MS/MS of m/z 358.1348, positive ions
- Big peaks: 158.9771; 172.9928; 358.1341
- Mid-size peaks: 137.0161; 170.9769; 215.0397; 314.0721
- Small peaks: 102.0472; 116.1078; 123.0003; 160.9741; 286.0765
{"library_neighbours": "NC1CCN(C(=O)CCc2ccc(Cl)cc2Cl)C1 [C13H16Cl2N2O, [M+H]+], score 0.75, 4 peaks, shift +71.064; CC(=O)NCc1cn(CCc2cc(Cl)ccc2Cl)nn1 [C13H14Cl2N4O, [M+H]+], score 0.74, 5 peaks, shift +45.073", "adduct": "[M+H]+", "candidate_formulas": "C18H25Cl2NO2 (+3.6 ppm), C17H25ClNO3P (+4.1 ppm), C11H19ClF3N7O (-4.6 ppm), C10H22ClFN7O2P (+8.4 ppm); 76 CHNOPSFCl formulas within 10 ppm", "formula": "C18H25Cl2NO2", "fragments": "314.0721 C15H18Cl2NO2+, 215.0397 C11H13Cl2+", "smiles": "CCC(CC)(C(=O)N1CC(C)C(CO)C1)c1ccc(Cl)c(Cl)c1", "instrument": "Bruker timsTOF Pro 2", "collision_energy": "stepped 20/40/60 eV"}
